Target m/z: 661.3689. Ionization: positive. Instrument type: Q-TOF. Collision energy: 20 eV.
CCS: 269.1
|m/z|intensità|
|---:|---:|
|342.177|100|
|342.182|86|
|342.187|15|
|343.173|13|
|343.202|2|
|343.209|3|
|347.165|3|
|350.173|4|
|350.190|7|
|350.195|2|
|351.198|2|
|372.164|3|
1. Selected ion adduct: [2M+Na]+
2. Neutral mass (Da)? 319.1896
3. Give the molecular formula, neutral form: C17H25N3O3
